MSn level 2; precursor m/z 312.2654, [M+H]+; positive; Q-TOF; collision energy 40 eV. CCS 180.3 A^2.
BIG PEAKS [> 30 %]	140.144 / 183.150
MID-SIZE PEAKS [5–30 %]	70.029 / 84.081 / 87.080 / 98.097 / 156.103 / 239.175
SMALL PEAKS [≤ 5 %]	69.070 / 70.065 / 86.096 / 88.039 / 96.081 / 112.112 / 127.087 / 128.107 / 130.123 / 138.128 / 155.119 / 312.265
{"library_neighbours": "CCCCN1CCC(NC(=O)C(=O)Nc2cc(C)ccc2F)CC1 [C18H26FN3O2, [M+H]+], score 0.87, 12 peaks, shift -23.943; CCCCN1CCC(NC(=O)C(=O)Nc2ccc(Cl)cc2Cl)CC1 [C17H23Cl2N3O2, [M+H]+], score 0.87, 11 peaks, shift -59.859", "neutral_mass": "311.2573", "formula": "C17H33N3O2", "fragments": "239.175 C13H23N2O2+, 183.150 C10H19N2O+, 156.103 C8H14NO2+, 140.144 C9H18N+, 98.097 C6H12N+, 87.080 C5H11O+, 84.081 C5H10N+, 70.029 C3H4NO+", "smiles": "CCCCN1CCC(NC(=O)N2CCOC(C)(CC)C2)CC1"}
